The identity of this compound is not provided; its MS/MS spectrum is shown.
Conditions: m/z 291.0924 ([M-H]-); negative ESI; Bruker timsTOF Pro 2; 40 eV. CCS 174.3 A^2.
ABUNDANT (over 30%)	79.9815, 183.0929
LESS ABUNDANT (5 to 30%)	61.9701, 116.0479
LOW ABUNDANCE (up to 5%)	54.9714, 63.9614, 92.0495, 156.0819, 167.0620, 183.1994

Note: [M-H]- assumed; M = 291.0924 + 1.0073 = 292.0997 Da.
39 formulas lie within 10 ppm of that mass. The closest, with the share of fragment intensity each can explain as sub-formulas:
C13H16N4O2S +1.0 ppm, 99%
C10H17FN4O3S -3.0 ppm, 99%
C11H21N2O3PS -4.7 ppm, 97%
C14H17N2O3P +6.8 ppm, 94%
C7H18F2N4O4S -6.9 ppm, 98%
Coverage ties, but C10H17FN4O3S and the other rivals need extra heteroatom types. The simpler C13H16N4O2S is right (+1.0 ppm; RDBE 8).
Which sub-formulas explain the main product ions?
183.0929 C12H11N2-, loss of CH4N2O2S
79.9815 H2NO2S-, loss of C13H13N3
61.9701 NOS-, loss of C13H15N3O
Portions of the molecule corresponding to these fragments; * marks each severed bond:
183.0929 *c1nn(-c2ccccc2)c2c1CCC2
79.9815 *S(N)(=O)=O
Hence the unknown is NS(=O)(=O)NCc1nn(-c2ccccc2)c2c1CCC2, corresponding to C13H16N4O2S.
